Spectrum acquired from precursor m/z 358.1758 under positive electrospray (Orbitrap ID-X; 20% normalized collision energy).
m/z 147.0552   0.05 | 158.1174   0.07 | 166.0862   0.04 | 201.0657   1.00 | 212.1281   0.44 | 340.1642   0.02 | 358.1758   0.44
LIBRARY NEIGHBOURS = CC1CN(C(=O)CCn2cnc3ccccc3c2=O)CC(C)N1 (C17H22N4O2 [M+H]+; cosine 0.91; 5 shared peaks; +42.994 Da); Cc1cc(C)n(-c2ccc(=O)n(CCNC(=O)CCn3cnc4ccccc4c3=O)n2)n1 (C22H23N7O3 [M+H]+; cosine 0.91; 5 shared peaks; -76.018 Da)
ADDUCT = [M+H]+
NEUTRAL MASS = 357.1689
CANDIDATE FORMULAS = C19H23N3O4 (-0.9 ppm), C14H23F4N3O3 (+2.7 ppm), C14H32ClN3OS2 (+2.8 ppm), C19H26ClF2NO (+4.0 ppm); 27 CHNOPSFCl formulas within 5 ppm
FORMULA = C19H23N3O4
SMILES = CCOC(=O)C1CCCN(C(=O)CCn2cnc3ccccc3c2=O)C1
